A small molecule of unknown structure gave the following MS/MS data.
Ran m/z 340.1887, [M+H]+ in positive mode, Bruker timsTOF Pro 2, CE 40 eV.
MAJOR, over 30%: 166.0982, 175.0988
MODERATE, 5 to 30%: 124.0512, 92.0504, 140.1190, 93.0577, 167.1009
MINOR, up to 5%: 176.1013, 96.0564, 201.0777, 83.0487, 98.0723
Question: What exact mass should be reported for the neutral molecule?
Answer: 339.1808
Question: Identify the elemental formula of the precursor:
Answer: C17H22N7O+
Question: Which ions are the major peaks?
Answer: 175.0988 C9H11N4+, 166.0982 C8H12N3O+, 124.0512 C5H6N3O+
Question: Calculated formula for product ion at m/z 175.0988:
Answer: C9H11N4+
Question: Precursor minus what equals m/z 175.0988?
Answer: C8H11N3O
Question: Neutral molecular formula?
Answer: C17H21N7O
Question: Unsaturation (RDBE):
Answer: 11
Question: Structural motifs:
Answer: urea, pyridine, pyrazole
Question: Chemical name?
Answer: 3-(1-methyl-3-propyl-1H-pyrazol-5-yl)-1-{1-[(pyridin-4-yl)methyl]-1H-pyrazol-3-yl}urea
Question: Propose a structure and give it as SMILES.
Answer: c1(Cn2ccc(NC(=O)Nc3cc(CCC)nn3C)n2)ccncc1
